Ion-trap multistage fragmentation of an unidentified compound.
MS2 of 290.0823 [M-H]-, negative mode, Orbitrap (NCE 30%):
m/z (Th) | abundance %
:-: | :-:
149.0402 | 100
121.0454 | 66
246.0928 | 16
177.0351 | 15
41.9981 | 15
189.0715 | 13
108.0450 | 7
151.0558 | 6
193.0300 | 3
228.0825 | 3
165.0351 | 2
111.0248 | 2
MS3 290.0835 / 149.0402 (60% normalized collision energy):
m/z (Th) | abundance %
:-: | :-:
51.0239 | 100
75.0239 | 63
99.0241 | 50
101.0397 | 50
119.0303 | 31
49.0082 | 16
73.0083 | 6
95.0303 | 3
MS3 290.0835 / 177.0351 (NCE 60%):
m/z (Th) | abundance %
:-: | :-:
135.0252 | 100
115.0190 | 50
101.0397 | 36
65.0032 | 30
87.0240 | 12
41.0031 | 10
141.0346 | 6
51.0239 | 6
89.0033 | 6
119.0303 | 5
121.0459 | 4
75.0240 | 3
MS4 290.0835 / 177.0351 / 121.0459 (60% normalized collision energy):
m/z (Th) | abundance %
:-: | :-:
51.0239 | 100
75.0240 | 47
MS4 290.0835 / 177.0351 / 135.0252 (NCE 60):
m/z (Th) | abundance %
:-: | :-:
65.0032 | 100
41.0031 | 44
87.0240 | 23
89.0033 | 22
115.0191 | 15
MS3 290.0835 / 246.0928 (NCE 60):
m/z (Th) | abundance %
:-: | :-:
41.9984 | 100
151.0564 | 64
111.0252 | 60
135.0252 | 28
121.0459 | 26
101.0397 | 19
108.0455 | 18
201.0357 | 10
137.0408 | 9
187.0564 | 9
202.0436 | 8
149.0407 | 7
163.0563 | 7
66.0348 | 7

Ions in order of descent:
C15H13FNO4-, minus CO2 gives C14H13FNO2-
Molecular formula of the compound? C15H14FNO4. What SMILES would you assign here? o1c(C(=O)N2CCCC2C(=O)O)c(C)c2cccc(F)c12.
